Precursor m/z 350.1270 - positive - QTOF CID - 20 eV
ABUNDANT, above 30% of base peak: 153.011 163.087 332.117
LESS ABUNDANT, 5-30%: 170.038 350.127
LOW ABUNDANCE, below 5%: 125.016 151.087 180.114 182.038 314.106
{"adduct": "[M+H]+", "neutral_losses": "H2O (water) to 332.117", "formula": "C17H20ClN3O3", "smiles": "Cc1cc(Cl)cc(C(=O)NCC2CC(c3nc(C)no3)CC2O)c1", "name": "3-chloro-N-{[(1R,2R,4S)-2-hydroxy-4-(3-methyl-1,2,4-oxadiazol-5-yl)cyclopentyl]methyl}-5-methylbenzamide"}
